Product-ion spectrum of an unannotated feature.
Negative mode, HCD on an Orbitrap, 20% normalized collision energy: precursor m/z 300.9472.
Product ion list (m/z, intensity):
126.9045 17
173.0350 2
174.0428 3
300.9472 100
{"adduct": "[M-H]-", "formula": "C9H7IN2O2", "smiles": "COC(=O)c1ccc2c(I)[nH]nc2c1"}
